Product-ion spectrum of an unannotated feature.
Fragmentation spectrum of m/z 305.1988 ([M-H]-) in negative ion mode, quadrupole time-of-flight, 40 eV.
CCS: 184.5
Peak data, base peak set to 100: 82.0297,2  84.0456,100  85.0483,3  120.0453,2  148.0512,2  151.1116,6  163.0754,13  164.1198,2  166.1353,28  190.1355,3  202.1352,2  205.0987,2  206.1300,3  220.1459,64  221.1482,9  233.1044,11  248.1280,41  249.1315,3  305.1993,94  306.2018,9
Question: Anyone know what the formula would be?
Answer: C16H26N4O2
Question: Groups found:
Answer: amide; lactam; pyrazole
Question: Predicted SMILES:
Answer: Cn1nc(CC(C)(C)C)cc1NC(=O)CCN1CCCC1=O
